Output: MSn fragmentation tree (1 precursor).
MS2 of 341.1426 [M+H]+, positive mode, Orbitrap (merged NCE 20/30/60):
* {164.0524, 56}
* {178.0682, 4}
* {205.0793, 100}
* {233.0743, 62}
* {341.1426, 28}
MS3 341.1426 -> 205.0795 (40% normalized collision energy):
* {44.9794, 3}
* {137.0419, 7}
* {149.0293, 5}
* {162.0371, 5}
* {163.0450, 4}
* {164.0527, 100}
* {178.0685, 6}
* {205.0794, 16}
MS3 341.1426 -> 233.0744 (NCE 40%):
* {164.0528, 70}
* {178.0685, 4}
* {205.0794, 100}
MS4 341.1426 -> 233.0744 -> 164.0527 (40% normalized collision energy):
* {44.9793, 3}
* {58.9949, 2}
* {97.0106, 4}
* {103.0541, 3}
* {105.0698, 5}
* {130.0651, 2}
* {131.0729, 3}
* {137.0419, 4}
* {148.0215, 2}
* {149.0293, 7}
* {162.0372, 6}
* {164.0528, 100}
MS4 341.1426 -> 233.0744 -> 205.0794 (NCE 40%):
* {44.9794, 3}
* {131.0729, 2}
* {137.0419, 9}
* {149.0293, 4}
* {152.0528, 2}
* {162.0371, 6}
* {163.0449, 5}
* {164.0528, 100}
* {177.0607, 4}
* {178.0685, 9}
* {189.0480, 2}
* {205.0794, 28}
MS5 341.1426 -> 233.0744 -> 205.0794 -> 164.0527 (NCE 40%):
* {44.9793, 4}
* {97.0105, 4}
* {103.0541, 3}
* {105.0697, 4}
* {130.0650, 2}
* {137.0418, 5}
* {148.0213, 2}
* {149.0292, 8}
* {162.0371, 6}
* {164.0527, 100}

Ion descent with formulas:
C18H21N4OS+ -(C7H8N2O)-> C11H13N2S+
C18H21N4OS+ -(C6H8N2)-> C12H13N2OS+ -(C3H3NO)-> C9H10NS+
C18H21N4OS+ -(C6H8N2)-> C12H13N2OS+ -(CO)-> C11H13N2S+ -(C2H3N)-> C9H10NS+
1. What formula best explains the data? C18H20N4OS
2. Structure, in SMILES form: c1cc(C)c2sc(N(C)CC(=O)NCc3cccnc3)nc2c1C
